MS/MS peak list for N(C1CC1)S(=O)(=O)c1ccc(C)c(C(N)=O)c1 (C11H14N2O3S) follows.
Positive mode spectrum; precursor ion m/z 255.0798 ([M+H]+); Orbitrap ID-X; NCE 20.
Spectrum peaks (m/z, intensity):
56.0494:412 79.0211:324 106.0650:169 117.0336:52 134.0600:523 150.0548:190 152.0706:999 182.0271:68 198.0220:650 216.0335:61 255.0790:56
